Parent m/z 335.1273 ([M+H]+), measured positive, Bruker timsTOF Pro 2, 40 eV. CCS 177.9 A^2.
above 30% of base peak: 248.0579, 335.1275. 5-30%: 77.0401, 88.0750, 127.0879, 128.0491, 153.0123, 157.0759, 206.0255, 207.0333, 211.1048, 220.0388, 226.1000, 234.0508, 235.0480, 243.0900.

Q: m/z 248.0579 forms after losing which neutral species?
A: C4H9NO
Q: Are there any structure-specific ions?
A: 77.0401 = phenyl
Q: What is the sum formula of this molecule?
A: C16H19ClN4O2
Q: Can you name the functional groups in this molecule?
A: alcohol; tertiary amine; aniline nitrogen; benzene ring; piperazine; aryl chloride
Q: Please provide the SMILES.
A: O=c1c(Cl)c(N2CCN(CCO)CC2)cnn1-c1ccccc1
